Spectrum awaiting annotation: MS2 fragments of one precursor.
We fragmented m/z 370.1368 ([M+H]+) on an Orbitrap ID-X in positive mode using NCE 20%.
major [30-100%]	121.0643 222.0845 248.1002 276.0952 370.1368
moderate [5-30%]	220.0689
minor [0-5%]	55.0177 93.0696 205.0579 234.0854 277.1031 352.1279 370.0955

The [M+H]+ assignment implies a neutral mass of 370.1368 - 1.0073 = 369.1295 Da.
Of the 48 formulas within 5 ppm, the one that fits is C17H18F3N3O3 (-1.4 ppm, RDBE 9).
The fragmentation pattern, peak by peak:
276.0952 C11H13F3N3O2+, loss of C6H6O
248.1002 C10H13F3N3O+, loss of C7H6O2
222.0845 C8H11F3N3O+, loss of C9H8O2
220.0689 C8H9F3N3O+, loss of C9H10O2
205.0579 C8H8F3N2O+, loss of C9H11NO2
121.0643 C8H9O+, loss of C9H10F3N3O2
Product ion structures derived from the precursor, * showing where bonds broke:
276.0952 *C(C)C(=O)N1CCCC(c2nnc(C(F)(F)F)o2)C1
222.0845 *N1CCCC(c2nnc(C(F)(F)F)o2)C1
220.0689 *N1CCCC(c2nnc(C(F)(F)F)o2)C1
205.0579 *CCCC(C*)c1nnc(C(F)(F)F)o1
Best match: CC(Oc1ccccc1)C(=O)N1CCCC(c2nnc(C(F)(F)F)o2)C1 [C17H18F3N3O3]
